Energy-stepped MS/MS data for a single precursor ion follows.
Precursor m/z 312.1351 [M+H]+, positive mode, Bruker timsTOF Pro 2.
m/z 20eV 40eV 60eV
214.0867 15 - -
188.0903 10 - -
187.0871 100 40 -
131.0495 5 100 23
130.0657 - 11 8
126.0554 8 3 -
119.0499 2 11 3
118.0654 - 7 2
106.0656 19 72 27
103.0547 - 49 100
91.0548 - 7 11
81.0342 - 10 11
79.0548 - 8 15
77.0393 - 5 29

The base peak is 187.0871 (C11H11N2O+) when the collision energy is low and 103.0547 (C8H7+) when it is high.
Q: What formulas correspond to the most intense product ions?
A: 214.0867 C13H12NO2+, 187.0871 C11H11N2O+, 131.0495 C9H7O+, 130.0657 C9H8N+, 119.0499 C8H7O+, 106.0656 C7H8N+, 103.0547 C8H7+, 91.0548 C7H7+
Q: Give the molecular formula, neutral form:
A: C17H17N3O3
Q: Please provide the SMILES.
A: Cc1noc(CC(NC(=O)Cc2ccco2)c2ccccc2)n1
